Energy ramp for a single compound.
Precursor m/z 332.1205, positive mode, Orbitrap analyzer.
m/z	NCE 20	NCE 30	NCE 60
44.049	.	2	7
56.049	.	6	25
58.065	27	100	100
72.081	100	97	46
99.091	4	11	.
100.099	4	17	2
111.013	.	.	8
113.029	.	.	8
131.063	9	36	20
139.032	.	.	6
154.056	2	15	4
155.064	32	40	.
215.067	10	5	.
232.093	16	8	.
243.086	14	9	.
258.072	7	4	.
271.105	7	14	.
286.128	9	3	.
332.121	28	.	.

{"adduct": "[M+H]+", "fragments": "271.105 C11H19N4S2+, 232.093 C9H18N3S2+, 215.067 C9H15N2S2+, 155.064 C7H11N2S+, 154.056 C7H10N2S+, 131.063 C5H11N2S+, 100.099 C5H12N2+, 99.091 C5H11N2+", "formula": "C12H21N5O2S2", "smiles": "N(C)C(=C[N+](=O)[O-])NCCSCc1csc(CN(C)C)n1", "name": "Axid Ar"}
